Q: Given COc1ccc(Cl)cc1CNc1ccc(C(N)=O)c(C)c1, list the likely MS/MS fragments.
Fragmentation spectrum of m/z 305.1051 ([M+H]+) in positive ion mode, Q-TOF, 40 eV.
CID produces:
125.016 999 C7H6Cl+
155.026 730 C8H8ClO+
91.054 148 C7H7+
127.031 135 C7H8Cl+
89.039 61 C7H5+
288.079 57 C16H15ClNO2+
Collision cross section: 176.6
